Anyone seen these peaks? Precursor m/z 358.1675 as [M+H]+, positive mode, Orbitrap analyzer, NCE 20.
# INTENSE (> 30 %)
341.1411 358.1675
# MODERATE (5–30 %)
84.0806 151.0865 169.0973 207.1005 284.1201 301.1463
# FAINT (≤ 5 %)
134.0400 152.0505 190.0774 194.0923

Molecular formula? C18H20FN5O2. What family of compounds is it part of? Benzenoids > Benzene and substituted derivatives > Benzonitriles. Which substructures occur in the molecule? primary amine, aniline nitrogen, nitrile, benzene ring, piperidine, pyrimidine, aryl fluoride. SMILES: Cn1c(=O)cc(N2CCCC(N)C2)n(Cc2cc(F)ccc2C#N)c1=O. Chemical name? Trelagliptin.
